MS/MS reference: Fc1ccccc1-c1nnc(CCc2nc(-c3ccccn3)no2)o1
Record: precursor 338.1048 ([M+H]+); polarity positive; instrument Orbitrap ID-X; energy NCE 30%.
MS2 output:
strong (>30%): 120.0556 148.0556 219.0566 338.1048
medium (5-30%): 123.0241 149.0509 174.0663 191.0615
